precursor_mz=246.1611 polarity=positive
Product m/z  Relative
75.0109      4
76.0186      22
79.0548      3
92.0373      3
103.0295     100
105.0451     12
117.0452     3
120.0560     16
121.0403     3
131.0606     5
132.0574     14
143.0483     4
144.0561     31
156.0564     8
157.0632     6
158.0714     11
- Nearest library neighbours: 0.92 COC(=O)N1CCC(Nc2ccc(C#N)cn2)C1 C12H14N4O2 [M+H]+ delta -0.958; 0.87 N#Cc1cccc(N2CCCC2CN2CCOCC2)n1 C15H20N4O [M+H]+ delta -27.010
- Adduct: [M+H]+
- What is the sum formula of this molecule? C14H19N3O
- Annotated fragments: 158.0714 C9H8N3+; 156.0564 C9H6N3+; 144.0561 C8H6N3+; 132.0574 C7H6N3+; 120.0560 C6H6N3+; 105.0451 C6H5N2+; 103.0295 C6H3N2+; 76.0186 C5H2N+
- Connectivity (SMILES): CC1(C)CCC(CO)N(c2ccc(C#N)cn2)C1
- Which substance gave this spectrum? 6-[2-(hydroxymethyl)-5,5-dimethylpiperidin-1-yl]pyridine-3-carbonitrile
- MS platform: Bruker timsTOF Pro 2
- CE: 60 eV
